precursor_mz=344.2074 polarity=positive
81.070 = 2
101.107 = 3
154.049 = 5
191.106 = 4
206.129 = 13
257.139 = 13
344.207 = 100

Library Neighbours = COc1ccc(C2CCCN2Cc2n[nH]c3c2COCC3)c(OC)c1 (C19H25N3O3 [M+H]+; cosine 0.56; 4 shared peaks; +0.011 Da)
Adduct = [M+H]+
Formula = C18H25N5O2
Rdbe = 9
Smiles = CCc1c[nH]c2ncnc(N3CCC(C(=O)N4CCOCC4)CC3)c12
Instrument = Orbitrap ID-X
Collision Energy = 20% (normalized)
